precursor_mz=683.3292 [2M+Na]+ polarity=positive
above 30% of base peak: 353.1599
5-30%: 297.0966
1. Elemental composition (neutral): C17H22N4O3
2. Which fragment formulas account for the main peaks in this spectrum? 297.0966 C13H14N4NaO3+
3. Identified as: 4-(1-tert-butyl-1H-1,2,4-triazole-3-carbonyl)-6-methoxy-2-methyl-3,4-dihydro-2H-1,4-benzoxazine
4. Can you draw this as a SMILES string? COc1ccc2c(c1)N(C(=O)c1ncn(C(C)(C)C)n1)CC(C)O2
5. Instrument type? Bruker timsTOF Pro 2
6. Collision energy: 40 eV
7. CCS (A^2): 291.5
